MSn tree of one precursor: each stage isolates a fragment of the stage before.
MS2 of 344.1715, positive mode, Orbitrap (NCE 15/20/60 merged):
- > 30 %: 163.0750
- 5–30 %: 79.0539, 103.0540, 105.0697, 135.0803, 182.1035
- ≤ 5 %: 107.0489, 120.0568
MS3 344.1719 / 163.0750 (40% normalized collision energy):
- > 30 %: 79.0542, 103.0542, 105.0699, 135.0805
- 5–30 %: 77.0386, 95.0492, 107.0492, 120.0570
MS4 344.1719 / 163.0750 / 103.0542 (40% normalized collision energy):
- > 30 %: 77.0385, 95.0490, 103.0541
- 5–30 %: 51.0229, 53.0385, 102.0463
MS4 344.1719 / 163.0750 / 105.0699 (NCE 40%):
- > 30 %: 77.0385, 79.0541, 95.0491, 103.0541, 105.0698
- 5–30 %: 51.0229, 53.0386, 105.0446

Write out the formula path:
C17H22N5O3+, minus C7H11N5O gives C10H11O2+, minus C2H4O2 gives C8H7+
C17H22N5O3+, minus C7H11N5O gives C10H11O2+, minus C2H2O2 gives C8H9+
ADDUCT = [M+H]+
FORMULA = C17H21N5O3
SMILES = COc1ccc2c(c1)C(n1cc(CN3CCNC(=O)C3)nn1)CCO2
